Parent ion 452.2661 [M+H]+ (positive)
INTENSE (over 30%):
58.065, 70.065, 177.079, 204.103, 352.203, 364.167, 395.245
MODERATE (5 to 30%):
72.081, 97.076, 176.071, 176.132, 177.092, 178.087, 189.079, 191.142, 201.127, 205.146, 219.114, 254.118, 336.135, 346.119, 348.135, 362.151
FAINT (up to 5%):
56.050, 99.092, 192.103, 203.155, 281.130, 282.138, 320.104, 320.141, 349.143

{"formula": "C25H33N5O3", "precursor_ion": "C25H34N5O3+", "groups": "methoxy; tertiary amine; aniline nitrogen; urea; benzene ring; piperazine", "smiles": "CNC(=O)N1N=C(c2ccc(N3CCN(C)CC3)cc2)c2cc(OC)c(OC)cc2CC1C", "name": "(rac)-BAY1238097", "instrument": "Orbitrap ID-X", "collision_energy": "NCE 45"}
